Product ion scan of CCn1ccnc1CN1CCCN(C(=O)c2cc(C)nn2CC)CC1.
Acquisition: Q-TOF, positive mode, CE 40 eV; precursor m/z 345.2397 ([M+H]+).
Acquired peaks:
81.0449;15
109.0405;3
109.0766;100
137.0715;17
178.0979;5
194.1289;3
206.1291;50
245.1401;5
249.1708;4
